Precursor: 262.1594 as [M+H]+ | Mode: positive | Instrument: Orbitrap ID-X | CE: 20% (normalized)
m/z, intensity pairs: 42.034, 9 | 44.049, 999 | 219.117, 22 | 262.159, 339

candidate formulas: C6H18F3N7O (-1.4 ppm), C19H19N (+1.4 ppm), C11H20F5N (+2.0 ppm), C16H20FNO (-2.9 ppm), C9H17F2N7 (+3.0 ppm); 6 CHNOPSFCl formulas within 5 ppm
formula: C19H19N
fragments: 44.049 C2H6N+
class: Benzenoids / Dibenzocycloheptenes
groups: tertiary amine, benzene ring
smiles: CN1CCC2=C(C1)c1ccccc1Cc1ccccc12
name: Setiptiline
